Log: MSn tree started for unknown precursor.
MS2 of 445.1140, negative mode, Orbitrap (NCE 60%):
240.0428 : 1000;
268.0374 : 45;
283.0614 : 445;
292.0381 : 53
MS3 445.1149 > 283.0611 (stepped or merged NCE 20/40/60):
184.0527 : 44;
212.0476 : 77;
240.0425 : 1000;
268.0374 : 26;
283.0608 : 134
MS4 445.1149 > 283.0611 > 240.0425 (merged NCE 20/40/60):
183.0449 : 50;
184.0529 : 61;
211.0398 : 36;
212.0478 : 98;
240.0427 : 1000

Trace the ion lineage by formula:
C22H21O10- -(C6H10O5)-> C16H11O5- -(C2H3O)-> C14H8O4-
1. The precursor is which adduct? [M-H]-
2. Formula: C22H22O10
3. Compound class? Benzenoids / Anthracenes
4. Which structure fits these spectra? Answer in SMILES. COc1cc(OC2OC(CO)C(O)C(O)C2O)c2c(c1)C(=O)c1cc(C)cc(O)c1C2=O
5. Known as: Rheochrysin
